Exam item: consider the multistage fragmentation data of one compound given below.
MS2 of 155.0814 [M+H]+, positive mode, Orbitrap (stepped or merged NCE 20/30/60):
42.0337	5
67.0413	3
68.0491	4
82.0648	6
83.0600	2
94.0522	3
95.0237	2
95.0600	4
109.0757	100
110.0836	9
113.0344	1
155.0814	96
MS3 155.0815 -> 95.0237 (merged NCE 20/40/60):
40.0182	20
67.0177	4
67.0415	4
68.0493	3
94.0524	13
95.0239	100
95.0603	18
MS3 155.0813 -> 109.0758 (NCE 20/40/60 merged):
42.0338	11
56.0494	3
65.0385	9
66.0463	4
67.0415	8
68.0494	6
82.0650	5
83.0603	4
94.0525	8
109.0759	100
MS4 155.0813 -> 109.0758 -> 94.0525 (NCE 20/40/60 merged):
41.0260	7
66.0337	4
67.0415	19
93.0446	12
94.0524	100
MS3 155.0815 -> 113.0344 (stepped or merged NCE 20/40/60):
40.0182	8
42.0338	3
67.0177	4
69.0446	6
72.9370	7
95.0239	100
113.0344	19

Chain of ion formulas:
C7H11N2O2+ -(C3H8O)-> C4H3N2O+
C7H11N2O2+ -(CH2O2)-> C6H9N2+ -(CH3)-> C5H6N2+
C7H11N2O2+ -(C3H6)-> C4H5N2O2+
1. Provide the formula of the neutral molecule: C7H10N2O2
2. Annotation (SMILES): CC(C(=O)O)c1ccnn1C
3. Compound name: 2-(1-methyl-1H-pyrazol-5-yl)propanoic acid
